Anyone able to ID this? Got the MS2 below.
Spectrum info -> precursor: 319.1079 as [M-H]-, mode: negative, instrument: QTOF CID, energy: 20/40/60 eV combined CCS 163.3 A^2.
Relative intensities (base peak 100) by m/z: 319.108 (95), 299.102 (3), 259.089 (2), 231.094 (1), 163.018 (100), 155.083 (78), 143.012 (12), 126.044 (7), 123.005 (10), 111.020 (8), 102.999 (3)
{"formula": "C14H16F4N2O2", "smiles": "CCC(CC)(NC(=O)c1ccc(F)cc1C(F)(F)F)C(N)=O"}
